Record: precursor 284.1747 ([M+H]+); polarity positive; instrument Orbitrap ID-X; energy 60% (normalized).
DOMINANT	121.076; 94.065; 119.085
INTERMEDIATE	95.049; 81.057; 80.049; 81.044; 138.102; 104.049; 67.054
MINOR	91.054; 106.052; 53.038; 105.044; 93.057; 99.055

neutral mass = 283.1685
candidate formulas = C12H21F4N3 (+0.9 ppm), C7H19F2N9O (-2.3 ppm), C17H21N3O (-3.7 ppm); 8 CHNOPSFCl formulas within 5 ppm
formula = C17H21N3O
diagnostic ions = 91.054 = benzyl/tropylium
rdbe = 9
groups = amide; benzene ring; pyrazole
smiles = CCc1cccc(CC(=O)NC2CCc3[nH]ncc3C2)c1
